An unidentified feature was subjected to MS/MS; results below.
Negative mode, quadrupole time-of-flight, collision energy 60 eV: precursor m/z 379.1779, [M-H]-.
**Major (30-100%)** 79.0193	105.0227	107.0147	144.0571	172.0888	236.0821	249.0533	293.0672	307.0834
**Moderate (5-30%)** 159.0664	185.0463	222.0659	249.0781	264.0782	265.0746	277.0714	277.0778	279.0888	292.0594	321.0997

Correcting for [M-H]-, the parent compound comes out at 379.1779 + 1.0073 = 380.1852 Da.
Mass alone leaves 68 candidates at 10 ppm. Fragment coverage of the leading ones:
C21H24N4O3 +0.9 ppm, 99%
C16H25ClN8O +3.1 ppm, 84%
C19H29N2O4P -3.5 ppm, 86%
C15H25N8O2P +3.6 ppm, 86%
Given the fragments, C21H24N4O3 is the most plausible formula (+0.9 ppm; RDBE 12).
Main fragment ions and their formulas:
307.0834 C16H11N4O3-, loss of C5H12
293.0672 C15H9N4O3-, loss of C6H14
279.0888 C15H11N4O2-, loss of C6H12O
265.0746 C14H9N4O2-, loss of C7H14O
264.0782 C15H10N3O2-, loss of C6H13NO
249.0781 C14H9N4O-, loss of C7H14O2
185.0463 C9H5N4O-, loss of C12H18O2
172.0888 C10H10N3-, loss of C11H13NO3
144.0571 C8H6N3-, loss of C13H17NO3
Best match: COc1cc(C(=O)Nc2ccc3nnc(C4CCC4)n3c2)ccc1OC(C)C [C21H24N4O3]
